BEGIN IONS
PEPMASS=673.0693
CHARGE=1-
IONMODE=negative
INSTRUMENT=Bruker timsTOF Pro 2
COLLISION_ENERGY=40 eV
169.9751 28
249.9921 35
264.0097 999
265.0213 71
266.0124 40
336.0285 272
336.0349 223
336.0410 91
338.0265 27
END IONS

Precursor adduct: [2M-H]-. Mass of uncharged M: 337.0387. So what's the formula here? C12H16ClNO6S. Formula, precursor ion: C24H31Cl2N2O12S2-. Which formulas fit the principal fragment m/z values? 266.0124 C11H8NO5S-, 264.0097 C9H11ClNO4S-. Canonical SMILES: O(C)c1cc(OC)c(Cl)cc1S(=O)(=O)N(C)CCC(=O)O.
